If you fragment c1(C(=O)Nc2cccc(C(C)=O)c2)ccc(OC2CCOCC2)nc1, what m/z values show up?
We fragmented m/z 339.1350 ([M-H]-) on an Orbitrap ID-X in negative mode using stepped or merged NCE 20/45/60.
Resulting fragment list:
small peaks:
76.019,212.071,225.066,237.066
mid-size peaks:
41.998,94.029,160.040,211.050
big peaks:
253.061,255.077,339.135
